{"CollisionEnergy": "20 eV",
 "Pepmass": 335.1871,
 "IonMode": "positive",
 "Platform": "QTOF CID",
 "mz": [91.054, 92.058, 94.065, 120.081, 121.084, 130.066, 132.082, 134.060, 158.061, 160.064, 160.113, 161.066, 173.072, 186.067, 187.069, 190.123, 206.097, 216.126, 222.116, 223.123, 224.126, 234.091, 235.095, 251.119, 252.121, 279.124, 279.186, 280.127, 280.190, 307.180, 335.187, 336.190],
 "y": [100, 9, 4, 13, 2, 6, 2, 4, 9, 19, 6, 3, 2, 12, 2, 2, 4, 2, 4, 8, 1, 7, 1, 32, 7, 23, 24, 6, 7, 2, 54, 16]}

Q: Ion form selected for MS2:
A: [M+H]+
Q: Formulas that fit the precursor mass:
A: C20H22N4O (+1.4 ppm), C8H25F2N8O2P (-2.4 ppm), C15H28FN2O3P (-7.0 ppm); 33 CHNOPSFCl formulas within 10 ppm
Q: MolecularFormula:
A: C20H22N4O
Q: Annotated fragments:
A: 279.124 C16H15N4O+; 186.067 C10H8N3O+; 160.113 C11H14N+; 158.061 C10H8NO+; 130.066 C9H8N+; 94.065 C6H8N+; 91.054 C7H7+
Q: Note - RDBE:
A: 12
Q: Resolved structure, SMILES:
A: CC(C)(C)c1ccc(NC(=O)c2cn(Cc3ccccc3)nn2)cc1
